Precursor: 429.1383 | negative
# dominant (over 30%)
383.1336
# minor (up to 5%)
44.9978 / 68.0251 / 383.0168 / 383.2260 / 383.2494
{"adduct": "[M+HCOO]-", "neutral_mass": "384.1409", "candidate_formulas": "C17H19F3N4O3 (-2.2 ppm), C13H25ClN4O7 (-2.8 ppm), C15H19ClF2N8 (+3.0 ppm), C23H17FN4O (+3.8 ppm), C20H21FN4OS (-5.0 ppm); 63 CHNOPSFCl formulas within 5 ppm", "formula": "C17H19F3N4O3", "fragments": "383.1336 C17H18F3N4O3-", "neutral_losses": "CH2O2 (formic acid from the adduct) to 383.1336", "smiles": "C1CC(NC(=O)CCn2ccnn2)(c2cccc(OC(F)(F)F)c2)CCO1", "instrument": "Orbitrap ID-X", "collision_energy": "NCE 15"}
